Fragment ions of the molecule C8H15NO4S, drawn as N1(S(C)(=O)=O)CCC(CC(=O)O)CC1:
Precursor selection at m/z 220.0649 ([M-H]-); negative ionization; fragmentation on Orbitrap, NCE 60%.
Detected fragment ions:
63.9619=100% [O2S-],
78.9854=64% [CH3O2S-],
93.9963=57% [CH4NO2S-],
78.9728=20% [HNO2S-],
64.9697=8% [HO2S-],
142.0867=5% [C7H12NO2-]
